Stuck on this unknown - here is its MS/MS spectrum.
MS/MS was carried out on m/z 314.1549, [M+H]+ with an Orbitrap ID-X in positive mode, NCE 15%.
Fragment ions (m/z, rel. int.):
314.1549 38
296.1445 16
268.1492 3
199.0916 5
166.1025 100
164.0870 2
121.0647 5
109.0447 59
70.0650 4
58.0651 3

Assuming [M+H]+, what neutral mass results? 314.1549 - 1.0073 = 313.1476 Da.
Note: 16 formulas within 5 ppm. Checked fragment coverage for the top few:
C19H20FNO2 -0.6 ppm, 100%
C14H21ClFN5 +2.1 ppm, 85%
C12H20FN7S -2.8 ppm, 85%
C16H21F2NO3 -4.2 ppm, 88%
C12H17F2N7O +4.3 ppm, 90%
The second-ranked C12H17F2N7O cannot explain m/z 268.1492, whereas C19H20FNO2 assigns it as C18H19FN+.
With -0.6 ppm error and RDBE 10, C19H20FNO2 fits the fragments better than the alternatives.
Fragment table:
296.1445 C19H19FNO+, loss of water (H2O)
268.1492 C18H19FN+, loss of CH2O2
166.1025 C10H13FN+, loss of C9H8O2
121.0647 C8H9O+, loss of C11H12FNO
109.0447 C7H6F+, loss of C12H15NO2; fluorobenzyl
70.0650 C4H8N+, loss of C15H13FO2
Interpreted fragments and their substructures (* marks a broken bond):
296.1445 *CC(C(=O)N(Cc1ccccc1F)C1CC1)c1ccccc1
166.1025 *N(Cc1ccccc1F)C1CC1
121.0647 *C(CO)c1ccccc1
109.0447 *Cc1ccccc1F
These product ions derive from O=C(C(CO)c1ccccc1)N(Cc1ccccc1F)C1CC1, molecular formula C19H20FNO2.
